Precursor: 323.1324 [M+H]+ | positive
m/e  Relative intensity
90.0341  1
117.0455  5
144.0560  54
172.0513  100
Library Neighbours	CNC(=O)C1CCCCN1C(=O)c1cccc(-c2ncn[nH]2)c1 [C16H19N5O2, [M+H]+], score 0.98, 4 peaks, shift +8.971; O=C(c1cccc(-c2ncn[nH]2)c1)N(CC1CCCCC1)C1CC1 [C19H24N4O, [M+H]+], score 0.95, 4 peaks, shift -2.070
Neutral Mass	322.1241
Formula	C15H16F2N4O2
Fragments	144.0560 C8H6N3+
Smiles	OC1(C(F)F)CCN(C(=O)c2cccc(-c3ncn[nH]3)c2)CC1
Name	4-(difluoromethyl)-1-[3-(1H-1,2,4-triazol-5-yl)benzoyl]piperidin-4-ol
Instrument	Bruker timsTOF Pro 2
Collision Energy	40 eV
Ccs	174.3
